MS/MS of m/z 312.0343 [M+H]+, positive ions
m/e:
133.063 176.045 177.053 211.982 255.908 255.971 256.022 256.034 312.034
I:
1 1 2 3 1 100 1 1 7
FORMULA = C12H14BrN3O2
FRAGMENTS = 255.971 C8H7BrN3O2+
NEUTRAL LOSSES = C4H8 (butene) to 255.971
GROUPS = carbamate, benzene ring, pyrazole, aryl bromide
SMILES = CC(C)(C)OC(=O)Nc1cc2cn[nH]c2cc1Br
INSTRUMENT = Orbitrap ID-X
COLLISION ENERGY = NCE 20
